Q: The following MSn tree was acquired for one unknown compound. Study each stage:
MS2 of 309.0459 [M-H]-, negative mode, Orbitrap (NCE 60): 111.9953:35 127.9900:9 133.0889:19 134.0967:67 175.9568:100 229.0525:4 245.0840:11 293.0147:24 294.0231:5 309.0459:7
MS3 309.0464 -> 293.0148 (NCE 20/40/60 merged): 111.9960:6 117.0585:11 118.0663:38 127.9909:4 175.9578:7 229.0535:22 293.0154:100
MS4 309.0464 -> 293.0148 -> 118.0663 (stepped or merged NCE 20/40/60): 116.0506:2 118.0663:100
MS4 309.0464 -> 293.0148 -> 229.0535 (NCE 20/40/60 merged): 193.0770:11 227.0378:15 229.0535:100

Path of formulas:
C14H14ClN2O2S- -(CH4)-> C13H10ClN2O2S- -(C5H2ClNO2S)-> C8H8N-
Question: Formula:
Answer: C14H15ClN2O2S
Question: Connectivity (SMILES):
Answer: CC(C)c1ccc(NS(=O)(=O)c2ccc(Cl)nc2)cc1
